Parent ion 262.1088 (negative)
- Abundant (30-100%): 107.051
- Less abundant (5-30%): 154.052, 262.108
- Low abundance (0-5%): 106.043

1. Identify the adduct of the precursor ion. [M-H]-
2. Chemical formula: C14H17NO4
3. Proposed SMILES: Cc1ccccc1OCCNC(=O)C1CC1C(=O)O
4. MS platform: Bruker timsTOF Pro 2
5. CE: 20/40/60 eV combined
6. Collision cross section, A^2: 168.9
